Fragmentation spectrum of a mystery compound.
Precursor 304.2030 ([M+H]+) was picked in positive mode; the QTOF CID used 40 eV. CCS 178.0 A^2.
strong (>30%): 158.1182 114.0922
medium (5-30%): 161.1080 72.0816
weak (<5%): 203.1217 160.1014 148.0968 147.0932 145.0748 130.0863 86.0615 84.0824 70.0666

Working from [M+H]+: M = 304.2030 - 1.0073 = 303.1957 Da.
Tolerance 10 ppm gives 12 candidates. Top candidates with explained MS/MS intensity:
C14H26FN3O3 -0.3 ppm, 97%
C15H30NO3P -2.0 ppm, 100%
C16H30ClNO2 -2.6 ppm, 99%
C17H25N3O2 +3.5 ppm, 98%
C10H22FN9O +8.5 ppm, 96%
Equal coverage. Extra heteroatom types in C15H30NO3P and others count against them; C17H25N3O2 stands (+3.5 ppm, RDBE 7).
Assign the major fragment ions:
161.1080 C10H13N2+, loss of C7H13NO2
158.1182 C8H16NO2+, loss of C9H10N2
114.0922 C6H12NO+, loss of C11H14N2O
86.0615 C4H8NO+, loss of C13H18N2O
72.0816 C4H10N+, loss of C13H16N2O2
These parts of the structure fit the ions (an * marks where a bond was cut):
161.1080 *Cn1cnc2cc(C)c(C)cc21
158.1182 *CC(O)CN1CCCOCC1
114.0922 *CN1CCCOCC1
So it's c1(C)cc2ncn(CC(O)CN3CCCOCC3)c2cc1C, which fits C17H25N3O2.
